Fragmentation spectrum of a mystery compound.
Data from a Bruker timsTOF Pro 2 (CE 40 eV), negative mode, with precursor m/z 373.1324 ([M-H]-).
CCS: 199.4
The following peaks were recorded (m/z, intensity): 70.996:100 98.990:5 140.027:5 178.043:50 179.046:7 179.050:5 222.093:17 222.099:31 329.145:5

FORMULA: C18H22N4O3S
SMILES: c1nn(C)cc1-c1nc(C)c(C(=O)N2C(C(=O)O)CC3CCCCC32)s1
